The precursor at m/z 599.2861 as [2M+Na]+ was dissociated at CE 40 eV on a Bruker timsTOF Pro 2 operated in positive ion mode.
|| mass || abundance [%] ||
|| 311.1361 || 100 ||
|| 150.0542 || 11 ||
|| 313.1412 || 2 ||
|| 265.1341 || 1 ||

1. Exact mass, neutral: 288.1474
2. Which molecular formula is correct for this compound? C16H20N2O3
3. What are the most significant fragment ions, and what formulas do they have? 311.1361 C16H20N2NaO3+
4. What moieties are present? carboxylic acid, amide, tertiary amine, benzene ring, pyrrolidine
5. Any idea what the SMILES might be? CC1Cc2ccccc2N1C(=O)CN1CCCC1C(=O)O
